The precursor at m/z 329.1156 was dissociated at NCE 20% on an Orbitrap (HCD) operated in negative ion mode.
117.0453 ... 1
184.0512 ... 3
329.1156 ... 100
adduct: [M-H]-
neutral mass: 330.1229
candidate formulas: C18H14N6O (-0.1 ppm), C13H25F2O3PS (-0.4 ppm), C14H25ClF2O2S (-0.9 ppm), C16H23ClO5 (-1.6 ppm), C12H19ClF4N4 (-1.7 ppm); 30 CHNOPSFCl formulas within 5 ppm
formula: C18H14N6O
smiles: O=C(Nc1ccc(-n2ccnc2)cc1)c1ccc(-n2cnnc2)cc1
